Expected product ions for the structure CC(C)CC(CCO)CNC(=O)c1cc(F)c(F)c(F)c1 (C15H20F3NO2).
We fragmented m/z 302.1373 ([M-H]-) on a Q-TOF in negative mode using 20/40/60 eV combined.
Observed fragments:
90.999 11 C6F-
111.005 60 C6HF2-
131.012 55 C6H2F3-
170.119 2 C9H16NO2-
284.127 4 C15H17F3NO-
300.123 3
302.138 100 C15H19F3NO2-
